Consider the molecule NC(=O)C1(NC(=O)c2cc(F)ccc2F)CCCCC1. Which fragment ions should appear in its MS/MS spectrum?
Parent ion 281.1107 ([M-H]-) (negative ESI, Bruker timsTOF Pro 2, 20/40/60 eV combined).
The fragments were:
INTENSE [>30%]: m/z 167.0828 [C8H11N2O2-],93.0151 [C6H2F-],113.0217 [C6H3F2-],281.1112 [C14H15F2N2O2-]
MODERATE [5-30%]: m/z 261.1044 [C14H14FN2O2-],73.0085 [C6H-]
